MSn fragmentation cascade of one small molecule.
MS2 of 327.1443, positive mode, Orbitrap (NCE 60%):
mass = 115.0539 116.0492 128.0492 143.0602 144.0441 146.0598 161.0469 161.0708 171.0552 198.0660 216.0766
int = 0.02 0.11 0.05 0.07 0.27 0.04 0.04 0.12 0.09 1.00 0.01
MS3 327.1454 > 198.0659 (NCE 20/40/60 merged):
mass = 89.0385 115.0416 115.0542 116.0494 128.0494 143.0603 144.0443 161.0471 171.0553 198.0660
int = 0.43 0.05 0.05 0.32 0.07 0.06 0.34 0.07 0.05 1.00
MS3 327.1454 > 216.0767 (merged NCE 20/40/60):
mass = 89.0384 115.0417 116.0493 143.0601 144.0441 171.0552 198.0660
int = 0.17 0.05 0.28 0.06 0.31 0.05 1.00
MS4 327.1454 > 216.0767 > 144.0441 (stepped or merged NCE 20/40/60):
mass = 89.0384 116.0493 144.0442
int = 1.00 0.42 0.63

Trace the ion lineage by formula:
C17H19N4O3+ -(C6H11NO2)-> C11H8N3O+
ADDUCT	[M+H]+
FORMULA	C17H18N4O3
SMILES	O=C(Cn1c(-c2nnco2)cc2ccccc21)NCC1CCCO1
